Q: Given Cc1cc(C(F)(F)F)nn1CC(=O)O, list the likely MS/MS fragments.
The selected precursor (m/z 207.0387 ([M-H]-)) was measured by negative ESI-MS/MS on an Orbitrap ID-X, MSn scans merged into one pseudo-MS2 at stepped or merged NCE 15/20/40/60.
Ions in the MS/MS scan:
50.0034|101 68.9955|558 73.0082|32 76.0191|174 92.9956|51 93.0456|43 103.0300|43 116.9957|23 123.0362|289 135.0174|28 143.0112|150 143.0424|999 163.0485|601 207.0381|153
